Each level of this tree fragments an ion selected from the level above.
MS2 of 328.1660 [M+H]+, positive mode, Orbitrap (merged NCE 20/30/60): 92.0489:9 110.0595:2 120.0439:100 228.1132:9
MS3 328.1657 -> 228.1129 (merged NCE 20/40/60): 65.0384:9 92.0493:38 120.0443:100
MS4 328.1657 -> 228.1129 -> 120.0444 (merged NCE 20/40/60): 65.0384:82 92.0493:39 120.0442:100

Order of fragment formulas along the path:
C18H22N3O3+ -(C5H8O2)-> C13H14N3O+ -(C6H8N2)-> C7H6NO+
{"formula": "C18H21N3O3", "smiles": "CC(C)(C)OC(=O)Nc1ccccc1NC(=O)c1ccc(N)cc1"}
